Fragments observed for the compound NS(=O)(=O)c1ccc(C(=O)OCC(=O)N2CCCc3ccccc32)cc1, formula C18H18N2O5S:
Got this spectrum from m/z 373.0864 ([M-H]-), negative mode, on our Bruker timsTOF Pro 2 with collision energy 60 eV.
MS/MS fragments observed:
(135.0328;62)
(132.0817;98)
(130.0660;70)
(91.0435;1000)
CCS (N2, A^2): 184.8
